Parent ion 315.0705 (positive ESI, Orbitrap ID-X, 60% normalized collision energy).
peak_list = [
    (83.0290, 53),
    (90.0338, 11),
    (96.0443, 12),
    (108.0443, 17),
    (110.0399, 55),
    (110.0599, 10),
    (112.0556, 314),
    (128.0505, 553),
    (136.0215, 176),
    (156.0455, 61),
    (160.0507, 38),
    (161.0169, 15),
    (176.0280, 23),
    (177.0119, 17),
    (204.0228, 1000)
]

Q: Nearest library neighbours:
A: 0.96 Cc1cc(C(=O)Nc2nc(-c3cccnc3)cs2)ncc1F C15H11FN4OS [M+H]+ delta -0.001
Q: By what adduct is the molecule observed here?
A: [M+H]+
Q: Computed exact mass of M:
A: 314.0638
Q: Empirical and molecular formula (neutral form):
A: C15H11FN4OS
Q: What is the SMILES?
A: Cc1cnc(C(=O)Nc2nc(-c3ccccn3)cs2)c(F)c1
